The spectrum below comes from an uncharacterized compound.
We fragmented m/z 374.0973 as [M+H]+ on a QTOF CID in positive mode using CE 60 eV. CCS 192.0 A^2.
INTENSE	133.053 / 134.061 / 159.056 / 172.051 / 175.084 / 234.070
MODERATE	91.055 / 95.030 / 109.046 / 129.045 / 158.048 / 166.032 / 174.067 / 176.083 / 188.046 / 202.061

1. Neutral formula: C18H16FN3O3S
2. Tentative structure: COc1ccc(-c2nsc(NC(=O)C(C)Oc3ccc(F)cc3)n2)cc1
